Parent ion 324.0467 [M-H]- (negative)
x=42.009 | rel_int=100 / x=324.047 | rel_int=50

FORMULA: C12H16BrN5O
SMILES: CCCn1nnnc1NCc1cc(Br)ccc1OC
NAME: N-(5-bromo-2-methoxybenzyl)-N-(1-propyl-1H-tetraazol-5-yl)amine
INSTRUMENT: Orbitrap ID-X
COLLISION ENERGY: 15% (normalized)
